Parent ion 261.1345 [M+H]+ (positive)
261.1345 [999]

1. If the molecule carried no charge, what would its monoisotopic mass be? 260.1273
2. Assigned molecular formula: C13H16N4O2
3. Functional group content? alcohol; methoxy; aniline nitrogen; benzene ring; pyrimidine
4. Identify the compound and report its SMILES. COc1ccc(Nc2nccc(NCCO)n2)cc1
5. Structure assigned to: Cardiogenol C
6. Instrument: Orbitrap ID-X
7. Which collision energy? NCE 20
